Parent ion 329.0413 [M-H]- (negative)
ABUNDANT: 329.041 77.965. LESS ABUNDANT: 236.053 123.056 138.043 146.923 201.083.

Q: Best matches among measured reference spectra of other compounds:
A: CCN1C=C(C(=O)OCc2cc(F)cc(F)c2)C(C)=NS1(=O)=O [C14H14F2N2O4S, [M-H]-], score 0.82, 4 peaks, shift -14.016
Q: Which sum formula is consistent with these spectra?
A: C13H12F2N2O4S
Q: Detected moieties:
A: ester, sulfonamide, benzene ring, aryl fluoride
Q: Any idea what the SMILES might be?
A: CC1=NS(=O)(=O)N(C)C=C1C(=O)OCc1cc(F)ccc1F
Q: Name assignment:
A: 2,5-DIFLUOROBENZYL 2,5-DIMETHYL-2H-1,2,6-THIADIAZINE-4-CARBOXYLATE 1,1-DIOXIDE
Q: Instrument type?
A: Orbitrap ID-X
Q: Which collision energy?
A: 20% (normalized)
